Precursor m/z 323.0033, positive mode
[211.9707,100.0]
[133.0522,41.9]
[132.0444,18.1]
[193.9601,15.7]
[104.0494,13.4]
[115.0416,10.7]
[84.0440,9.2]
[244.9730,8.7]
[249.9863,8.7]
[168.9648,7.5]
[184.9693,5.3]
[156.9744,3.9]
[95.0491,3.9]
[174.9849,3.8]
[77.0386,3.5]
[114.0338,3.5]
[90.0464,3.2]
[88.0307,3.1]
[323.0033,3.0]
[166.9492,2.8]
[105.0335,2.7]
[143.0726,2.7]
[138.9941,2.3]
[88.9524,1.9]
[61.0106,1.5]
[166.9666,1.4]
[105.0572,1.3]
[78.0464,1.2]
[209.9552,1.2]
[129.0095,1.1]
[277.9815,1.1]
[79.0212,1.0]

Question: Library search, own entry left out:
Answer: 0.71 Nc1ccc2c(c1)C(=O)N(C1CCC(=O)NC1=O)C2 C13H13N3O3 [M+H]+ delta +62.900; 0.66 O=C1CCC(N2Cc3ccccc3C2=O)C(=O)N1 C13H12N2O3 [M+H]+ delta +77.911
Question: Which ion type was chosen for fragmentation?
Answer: [M+H]+
Question: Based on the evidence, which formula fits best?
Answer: C13H11BrN2O3
Question: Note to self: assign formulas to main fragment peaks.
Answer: 211.9707 C8H7BrNO+; 193.9601 C8H5BrN+; 133.0522 C8H7NO+; 132.0444 C8H6NO+; 104.0494 C7H6N+
Question: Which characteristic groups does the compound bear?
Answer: lactam; imide; benzene ring; aryl bromide
Question: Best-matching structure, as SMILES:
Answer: O=C1CCC(N2Cc3c(Br)cccc3C2=O)C(=O)N1
Question: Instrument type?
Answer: Orbitrap ID-X, MSn scans merged into one pseudo-MS2
Question: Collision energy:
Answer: NCE 15/20/40/60 merged
